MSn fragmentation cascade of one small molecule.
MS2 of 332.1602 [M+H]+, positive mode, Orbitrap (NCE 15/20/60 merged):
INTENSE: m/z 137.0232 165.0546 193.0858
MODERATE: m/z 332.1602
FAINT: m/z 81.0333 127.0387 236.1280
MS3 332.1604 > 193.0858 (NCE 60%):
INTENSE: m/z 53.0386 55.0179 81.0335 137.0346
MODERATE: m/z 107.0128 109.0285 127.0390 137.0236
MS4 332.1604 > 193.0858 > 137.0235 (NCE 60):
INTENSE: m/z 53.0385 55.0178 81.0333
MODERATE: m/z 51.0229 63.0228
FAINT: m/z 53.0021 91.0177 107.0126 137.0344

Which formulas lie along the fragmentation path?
C17H22N3O4+ -(C6H9N3O)-> C11H13O3+ -(C4H8)-> C7H5O3+
Formula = C17H21N3O4
Smiles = CCOc1ccc(C(=O)NCCn2ncccc2=O)cc1OCC
